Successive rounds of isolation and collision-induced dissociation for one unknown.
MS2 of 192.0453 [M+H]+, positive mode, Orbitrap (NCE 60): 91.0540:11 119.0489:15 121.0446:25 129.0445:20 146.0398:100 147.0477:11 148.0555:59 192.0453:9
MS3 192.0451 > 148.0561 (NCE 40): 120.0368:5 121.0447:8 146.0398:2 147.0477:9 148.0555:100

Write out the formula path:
C10H7FNO2+ -(CO2)-> C9H7FN+
formula	C10H6FNO2
smiles	O=C(O)c1cc(F)cc2ccncc12
